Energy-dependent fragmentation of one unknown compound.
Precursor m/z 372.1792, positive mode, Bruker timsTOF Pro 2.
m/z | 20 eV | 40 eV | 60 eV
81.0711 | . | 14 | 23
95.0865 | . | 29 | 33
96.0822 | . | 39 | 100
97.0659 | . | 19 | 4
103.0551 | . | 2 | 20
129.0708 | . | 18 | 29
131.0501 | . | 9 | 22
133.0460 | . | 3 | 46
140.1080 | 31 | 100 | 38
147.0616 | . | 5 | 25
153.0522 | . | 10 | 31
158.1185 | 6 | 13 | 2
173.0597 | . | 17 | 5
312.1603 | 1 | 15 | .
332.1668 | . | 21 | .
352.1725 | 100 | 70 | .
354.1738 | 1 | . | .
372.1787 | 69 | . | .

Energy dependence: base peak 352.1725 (C19H24F2NO3+) at low CE -> 96.0822 (C6H10N+) at high CE.
What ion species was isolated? [M+H]+. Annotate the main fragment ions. 352.1725 C19H24F2NO3+; 332.1668 C19H23FNO3+; 312.1603 C19H22NO3+; 158.1185 C8H16NO2+; 140.1080 C8H14NO+; 97.0659 C6H9O+; 96.0822 C6H10N+; 95.0865 C7H11+. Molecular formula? C19H24F3NO3. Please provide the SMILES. CC(CC(=O)N1CCCC(CCC(=O)O)C1)c1ccccc1C(F)(F)F.
